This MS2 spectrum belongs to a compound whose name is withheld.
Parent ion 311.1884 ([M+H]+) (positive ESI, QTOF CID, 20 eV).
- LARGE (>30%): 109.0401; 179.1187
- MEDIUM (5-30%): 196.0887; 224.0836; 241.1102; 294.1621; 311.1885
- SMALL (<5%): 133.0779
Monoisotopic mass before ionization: 310.1805
What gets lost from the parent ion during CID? H3N (ammonia) to 294.1621
Molecular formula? C15H23FN4O2
Double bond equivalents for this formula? 6
Detected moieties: amide, pyrrolidine, pyrazole
Which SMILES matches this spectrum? CCC(CC)n1ncc(C(=O)N2CC(F)CC2C(N)=O)c1C
